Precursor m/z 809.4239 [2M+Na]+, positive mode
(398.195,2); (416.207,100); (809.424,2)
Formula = C22H27N5O2
Instrument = Bruker timsTOF Pro 2
Collision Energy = stepped 20/40/60 eV
Ccs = 283.0
